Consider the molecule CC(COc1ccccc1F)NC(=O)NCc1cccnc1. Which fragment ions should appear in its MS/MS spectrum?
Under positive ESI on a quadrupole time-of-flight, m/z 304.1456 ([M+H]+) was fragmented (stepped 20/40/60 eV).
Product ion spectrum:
strong:
93.057 [C6H7N+], 135.056 [C7H7N2O+], 304.146 [C16H19FN3O2+]
medium:
80.049 [C5H6N+], 92.050 [C6H6N+], 107.061 [C6H7N2+], 109.076 [C6H9N2+], 170.098 [C9H13FNO+]
weak:
125.040 [C7H6FO+], 153.072 [C9H10FO+], 192.114
